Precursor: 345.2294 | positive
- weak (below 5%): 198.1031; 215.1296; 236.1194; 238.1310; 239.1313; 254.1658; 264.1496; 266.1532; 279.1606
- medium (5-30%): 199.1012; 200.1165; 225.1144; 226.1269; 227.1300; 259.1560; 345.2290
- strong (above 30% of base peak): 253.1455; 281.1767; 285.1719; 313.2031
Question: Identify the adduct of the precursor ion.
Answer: [M+H]+
Question: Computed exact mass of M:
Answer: 344.2212
Question: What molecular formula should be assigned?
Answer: C19H28N4O2
Question: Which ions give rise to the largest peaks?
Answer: 239.1313 C14H15N4+, 199.1012 C11H11N4+
Question: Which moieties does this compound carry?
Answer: methoxy; nitrile; pyridine; piperidine
Question: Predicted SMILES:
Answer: COC1CCCN(c2cc(C)nc(N3CCCC(OC)C3)c2C#N)C1
Question: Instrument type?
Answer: Bruker timsTOF Pro 2
Question: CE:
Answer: 40 eV
Question: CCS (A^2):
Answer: 184.6
